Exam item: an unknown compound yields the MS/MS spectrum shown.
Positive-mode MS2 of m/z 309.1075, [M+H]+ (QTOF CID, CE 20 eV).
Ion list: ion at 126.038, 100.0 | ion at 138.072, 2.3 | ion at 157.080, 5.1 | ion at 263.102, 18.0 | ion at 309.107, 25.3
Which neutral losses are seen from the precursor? CH2O2 (formic acid (or H2O + CO)) to 263.102. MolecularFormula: C15H17FN2O2S. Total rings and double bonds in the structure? 8. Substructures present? carboxylic acid, tertiary amine, benzene ring, thiazole, aryl fluoride. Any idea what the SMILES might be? c1ccc(F)c(C(C(=O)O)N(C)Cc2csc(CC)n2)c1. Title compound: 2-{[(2-ethyl-1,3-thiazol-4-yl)methyl](methyl)amino}-2-(2-fluorophenyl)acetic acid.
